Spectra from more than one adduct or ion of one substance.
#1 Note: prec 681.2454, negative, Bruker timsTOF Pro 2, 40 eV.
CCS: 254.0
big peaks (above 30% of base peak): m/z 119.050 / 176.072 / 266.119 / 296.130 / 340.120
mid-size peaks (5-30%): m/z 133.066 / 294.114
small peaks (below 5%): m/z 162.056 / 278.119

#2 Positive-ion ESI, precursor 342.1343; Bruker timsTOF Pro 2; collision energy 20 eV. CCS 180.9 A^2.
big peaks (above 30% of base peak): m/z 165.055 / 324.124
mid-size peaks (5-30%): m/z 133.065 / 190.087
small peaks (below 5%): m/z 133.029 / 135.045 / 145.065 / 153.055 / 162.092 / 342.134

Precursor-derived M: 341.1263 from 681.2454 as [2M-H]-, 341.1270 from 342.1343 as [M+H]+.
{"formula": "C19H19NO5", "fragments": "from the [2M-H]- precursor, 340.120 C19H18NO5-; 296.130 C18H18NO3-; 266.119 C17H16NO2-; 176.072 C10H10NO2-; 119.050 C8H7O-", "smiles": "COc1ccc(CNC(=O)C2CCOc3ccccc32)cc1C(=O)O"}
